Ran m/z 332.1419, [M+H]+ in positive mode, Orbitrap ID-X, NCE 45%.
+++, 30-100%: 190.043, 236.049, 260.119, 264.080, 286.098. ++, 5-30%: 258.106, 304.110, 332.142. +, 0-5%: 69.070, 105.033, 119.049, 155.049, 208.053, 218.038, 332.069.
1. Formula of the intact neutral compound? C17H21N3O2S
2. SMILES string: CCOC(=O)C1CCc2sc3ncnc(NC4CCCC4)c3c21
